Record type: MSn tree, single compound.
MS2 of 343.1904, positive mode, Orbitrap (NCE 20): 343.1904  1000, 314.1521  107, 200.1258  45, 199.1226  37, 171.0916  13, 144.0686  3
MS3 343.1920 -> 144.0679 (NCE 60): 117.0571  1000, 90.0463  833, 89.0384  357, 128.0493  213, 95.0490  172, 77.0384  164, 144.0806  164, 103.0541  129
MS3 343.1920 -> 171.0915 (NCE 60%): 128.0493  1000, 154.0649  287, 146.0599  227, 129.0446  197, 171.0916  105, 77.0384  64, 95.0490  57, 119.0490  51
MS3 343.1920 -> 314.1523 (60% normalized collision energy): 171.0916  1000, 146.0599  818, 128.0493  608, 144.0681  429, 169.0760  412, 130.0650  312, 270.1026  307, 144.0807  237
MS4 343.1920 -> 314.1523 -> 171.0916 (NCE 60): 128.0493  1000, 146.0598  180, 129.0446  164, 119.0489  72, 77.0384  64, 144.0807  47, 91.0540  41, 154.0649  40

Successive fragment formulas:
C22H23N4+ -(C13H15N2)-> C9H8N2+
C22H23N4+ -(C11H12N2)-> C11H11N2+
C22H23N4+ -(C2H5)-> C20H18N4+ -(C9H7N2)-> C11H11N2+
1. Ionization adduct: [M+H]+
2. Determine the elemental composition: C22H22N4
3. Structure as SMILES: CCn1c(=NN=c2ccc3ccccc3n2CC)ccc2ccccc21
